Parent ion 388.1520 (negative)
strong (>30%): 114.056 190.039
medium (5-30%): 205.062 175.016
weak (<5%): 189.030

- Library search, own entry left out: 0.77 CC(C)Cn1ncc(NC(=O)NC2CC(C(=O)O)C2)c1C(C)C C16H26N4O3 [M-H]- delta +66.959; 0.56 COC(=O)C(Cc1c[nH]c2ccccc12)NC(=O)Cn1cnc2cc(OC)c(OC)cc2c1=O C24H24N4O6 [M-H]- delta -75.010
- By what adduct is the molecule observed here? [M-H]-
- So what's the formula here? C19H23N3O6
- Proposed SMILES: COc1cc2ncn(CCCC(=O)N3CCCC3C(=O)O)c(=O)c2cc1OC
- Instrument: Bruker timsTOF Pro 2
- Energy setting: 40 eV
- CCS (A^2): 199.9
